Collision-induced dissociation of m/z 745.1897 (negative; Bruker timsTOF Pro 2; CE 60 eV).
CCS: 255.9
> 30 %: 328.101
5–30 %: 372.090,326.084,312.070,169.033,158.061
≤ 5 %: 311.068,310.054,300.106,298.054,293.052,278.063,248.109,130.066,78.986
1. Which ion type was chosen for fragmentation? [2M-H]-
2. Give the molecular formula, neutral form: C19H19NO5S
3. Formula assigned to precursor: C38H37N2O10S2-
4. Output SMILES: Cc1ccc(S(C)(=O)=O)cc1C(=O)N1Cc2ccccc2CC1C(=O)O
